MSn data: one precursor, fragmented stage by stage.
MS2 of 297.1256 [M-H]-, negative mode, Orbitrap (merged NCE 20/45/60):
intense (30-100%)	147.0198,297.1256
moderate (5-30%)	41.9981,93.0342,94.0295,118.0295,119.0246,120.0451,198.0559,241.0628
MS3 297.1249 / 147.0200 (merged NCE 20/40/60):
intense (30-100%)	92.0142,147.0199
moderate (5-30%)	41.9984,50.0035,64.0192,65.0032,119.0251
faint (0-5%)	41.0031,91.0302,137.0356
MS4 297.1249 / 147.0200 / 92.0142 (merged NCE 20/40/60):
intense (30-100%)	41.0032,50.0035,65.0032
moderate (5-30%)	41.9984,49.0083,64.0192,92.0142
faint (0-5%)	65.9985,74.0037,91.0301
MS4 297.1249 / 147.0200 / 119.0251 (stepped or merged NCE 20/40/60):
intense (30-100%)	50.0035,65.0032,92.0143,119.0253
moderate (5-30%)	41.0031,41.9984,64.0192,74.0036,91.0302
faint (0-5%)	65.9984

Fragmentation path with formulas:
C17H17N2O3-, minus C10H14O gives C7H3N2O2-, minus C2HNO gives C5H2NO-
C17H17N2O3-, minus C10H14O gives C7H3N2O2-, minus CO gives C6H3N2O-
Q: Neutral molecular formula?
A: C17H18N2O3
Q: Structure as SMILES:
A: CC1(C)CC(NC(=O)c2cc[nH]c(=O)c2)c2ccccc2O1
